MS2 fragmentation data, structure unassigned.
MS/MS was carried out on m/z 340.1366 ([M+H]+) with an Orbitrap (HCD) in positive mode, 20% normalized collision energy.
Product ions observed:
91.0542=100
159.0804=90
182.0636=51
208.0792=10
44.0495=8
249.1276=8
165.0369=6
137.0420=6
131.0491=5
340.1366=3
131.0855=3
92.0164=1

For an [M+H]+ ion, the uncharged species has mass 340.1366 - 1.0073 = 339.1293 Da.
5 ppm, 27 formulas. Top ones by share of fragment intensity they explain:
C20H21NO2S +0.1 ppm, 100%
C12H17N7O5 +0.6 ppm, 97%
C10H19F2N7O2S +1.2 ppm, 98%
C13H18FN7OS +4.6 ppm, 100%
Tied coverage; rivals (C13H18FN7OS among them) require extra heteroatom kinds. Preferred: C20H21NO2S, +0.1 ppm, RDBE 11.
Key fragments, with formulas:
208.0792 C11H14NOS+, loss of C9H8O
182.0636 C9H12NOS+, loss of C11H10O
165.0369 C9H9OS+, loss of C11H13NO
159.0804 C11H11O+, loss of C9H11NOS
137.0420 C8H9S+, loss of C12H13NO2
131.0491 C9H7O+, loss of C11H15NOS
91.0542 C7H7+, loss of C13H15NO2S; benzyl/tropylium
44.0495 C2H6N+, loss of C18H16O2S
These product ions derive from CC(Cc1cc2ccccc2o1)NC(=O)CSCc1ccccc1, molecular formula C20H21NO2S.
